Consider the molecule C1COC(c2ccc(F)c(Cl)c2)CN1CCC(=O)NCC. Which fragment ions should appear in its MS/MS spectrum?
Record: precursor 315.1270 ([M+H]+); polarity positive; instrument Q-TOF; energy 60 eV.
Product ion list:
182.017 15
163.079 23
162.072 23
157.021 17
156.014 17
148.056 100
146.053 26
143.006 100
137.016 15
135.048 31
134.053 21
121.045 31
102.046 23
101.039 42
Collision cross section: 177.9
